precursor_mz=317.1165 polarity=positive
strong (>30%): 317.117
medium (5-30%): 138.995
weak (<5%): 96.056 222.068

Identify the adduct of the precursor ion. [M+H]+. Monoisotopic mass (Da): 316.1091. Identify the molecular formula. C16H17ClN4O. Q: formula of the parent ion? C16H18ClN4O+. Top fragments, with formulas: 222.068 C12H13ClNO+; 138.995 C7H4ClO+. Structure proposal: C1CC(Nc2ccncn2)CCN1C(=O)c1ccccc1Cl. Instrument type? Orbitrap ID-X. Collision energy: 20% (normalized).
